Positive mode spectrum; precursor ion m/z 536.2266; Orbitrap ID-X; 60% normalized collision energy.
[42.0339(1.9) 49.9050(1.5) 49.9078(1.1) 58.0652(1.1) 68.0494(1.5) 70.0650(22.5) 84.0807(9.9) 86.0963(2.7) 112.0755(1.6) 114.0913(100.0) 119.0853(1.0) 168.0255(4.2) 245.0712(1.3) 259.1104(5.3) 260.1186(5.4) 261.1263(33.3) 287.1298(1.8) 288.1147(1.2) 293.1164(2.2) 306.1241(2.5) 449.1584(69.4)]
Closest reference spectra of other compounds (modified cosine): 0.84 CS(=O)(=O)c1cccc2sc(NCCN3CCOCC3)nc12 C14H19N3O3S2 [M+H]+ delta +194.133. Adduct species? [M+H]+. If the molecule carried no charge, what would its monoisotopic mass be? 535.2195. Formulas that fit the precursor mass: C29H28F3N5O2 (-0.3 ppm), C17H38ClN7O8S (+0.4 ppm), C24H29ClF3N9 (+1.3 ppm), C18H36F2N5O9P (-4.8 ppm), C23H45Cl2FNO3PS (-4.8 ppm); 166 CHNOPSFCl formulas within 5 ppm. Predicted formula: C29H28F3N5O2. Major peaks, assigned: 449.1584 C25H20F3N4O+; 114.0913 C6H12NO+; 70.0650 C4H8N+. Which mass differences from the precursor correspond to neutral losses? C4H9NO (morpholine) to 449.1584. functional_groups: amide; tertiary amine; benzene ring; morpholine; pyrimidine; trifluoromethyl. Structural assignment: Cc1ccc(C(=O)Nc2cccc(C(F)(F)F)c2)cc1-c1ccc2nc(NCCN3CCOCC3)ncc2c1. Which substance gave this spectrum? AMG-47a.
